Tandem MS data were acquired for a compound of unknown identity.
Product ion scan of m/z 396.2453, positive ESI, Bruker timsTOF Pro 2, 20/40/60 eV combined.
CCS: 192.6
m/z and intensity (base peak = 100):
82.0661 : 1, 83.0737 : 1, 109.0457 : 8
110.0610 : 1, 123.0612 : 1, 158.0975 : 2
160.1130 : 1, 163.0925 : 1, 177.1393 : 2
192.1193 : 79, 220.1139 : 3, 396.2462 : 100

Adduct [M+H]+ -> M = 396.2453 - 1.0073 = 395.2380 Da
Formula: C24H30FN3O, +1.9 ppm, RDBE 11 (one of 37 candidates at 10 ppm).
My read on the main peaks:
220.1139 C13H15FNO+, loss of C11H16N2
192.1193 C12H15FN+, loss of C12H16N2O
109.0457 C7H6F+, loss of C17H25N3O; fluorobenzyl
Match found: C24H30FN3O / C(=O)(CN1CCCC1Cc1cccc(F)c1)NCC1CCN(c2ccccc2)C1
